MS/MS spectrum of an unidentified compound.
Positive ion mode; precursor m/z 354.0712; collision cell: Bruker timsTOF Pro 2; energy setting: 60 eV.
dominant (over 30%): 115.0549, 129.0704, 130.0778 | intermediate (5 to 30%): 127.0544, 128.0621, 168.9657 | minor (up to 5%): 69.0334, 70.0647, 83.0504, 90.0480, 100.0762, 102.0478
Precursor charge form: [M+H]+. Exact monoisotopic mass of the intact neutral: 353.0627. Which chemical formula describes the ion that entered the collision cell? C16H21BrNO3+. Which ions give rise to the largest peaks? 168.9657 C7H6Br+; 130.0778 C10H10+; 129.0704 C10H9+; 128.0621 C10H8+; 127.0544 C10H7+; 115.0549 C9H7+; 100.0762 C5H10NO+; 69.0334 C4H5O+. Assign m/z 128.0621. C10H8+. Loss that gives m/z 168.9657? C9H15NO3. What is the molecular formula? C16H20BrNO3. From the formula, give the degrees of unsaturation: 7. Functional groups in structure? carboxylic acid; amide; benzene ring; pyrrolidine; aryl bromide. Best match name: 5-[2-(3-bromophenyl)pyrrolidin-1-yl]-3-methyl-5-oxopentanoic acid. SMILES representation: CC(CC(=O)O)CC(=O)N1CCCC1c1cccc(Br)c1.
